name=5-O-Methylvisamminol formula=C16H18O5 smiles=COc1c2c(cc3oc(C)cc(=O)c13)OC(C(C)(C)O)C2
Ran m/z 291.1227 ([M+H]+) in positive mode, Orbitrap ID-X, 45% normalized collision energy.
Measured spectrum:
strong (>30%): 219.065 243.065 291.123
medium (5-30%): 59.049 191.070 201.054 205.049 217.049 218.057 233.081 241.086 273.112
weak (<5%): 151.038 189.054 190.062 202.062 204.042 258.089
